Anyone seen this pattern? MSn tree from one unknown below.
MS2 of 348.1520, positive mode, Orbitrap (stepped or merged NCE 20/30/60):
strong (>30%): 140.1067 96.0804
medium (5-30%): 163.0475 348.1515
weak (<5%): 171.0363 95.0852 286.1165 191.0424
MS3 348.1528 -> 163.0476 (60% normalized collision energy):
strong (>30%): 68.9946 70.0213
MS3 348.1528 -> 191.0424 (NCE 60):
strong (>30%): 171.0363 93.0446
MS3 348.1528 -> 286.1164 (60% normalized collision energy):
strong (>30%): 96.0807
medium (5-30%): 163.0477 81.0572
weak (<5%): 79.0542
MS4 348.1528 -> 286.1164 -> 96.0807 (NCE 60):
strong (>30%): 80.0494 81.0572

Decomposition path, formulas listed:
C15H21F3N3O3+ -(C9H15NO3)-> C6H6F3N2+
C15H21F3N3O3+ -(C8H15NO2)-> C7H6F3N2O+
C15H21F3N3O3+ -(C2H6O2)-> C13H15F3N3O+ -(C7H5F3N2O)-> C6H10N+
ADDUCT: [M+H]+
FORMULA: C15H20F3N3O3
SMILES: OC(=O)CCC1CCCN(C(=O)Cc2cc(C(F)(F)F)nn2C)C1
